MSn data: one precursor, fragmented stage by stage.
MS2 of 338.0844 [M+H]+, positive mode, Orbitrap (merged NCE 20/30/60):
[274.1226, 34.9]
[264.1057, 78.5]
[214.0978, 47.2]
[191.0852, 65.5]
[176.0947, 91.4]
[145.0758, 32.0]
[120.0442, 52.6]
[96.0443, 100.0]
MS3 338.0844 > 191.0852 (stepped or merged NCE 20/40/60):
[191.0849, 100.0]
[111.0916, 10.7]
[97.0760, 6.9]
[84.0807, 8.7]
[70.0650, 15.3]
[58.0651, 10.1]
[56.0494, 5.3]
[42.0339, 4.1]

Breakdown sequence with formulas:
C11H20N3O5S2+ -(C4H5NO3S)-> C7H15N2O2S+
- Molecular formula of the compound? C11H19N3O5S2
- SMILES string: Cc1cc(CS(=O)(=O)N2CCN(S(C)(=O)=O)C(C)C2)on1
